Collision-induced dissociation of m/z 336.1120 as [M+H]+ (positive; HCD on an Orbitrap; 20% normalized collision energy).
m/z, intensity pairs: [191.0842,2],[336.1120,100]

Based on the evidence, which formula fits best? C14H17N5O3S. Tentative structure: c1cc2nccn2nc1C(=O)N1CCN(S(=O)(=O)C2CC2)CC1.
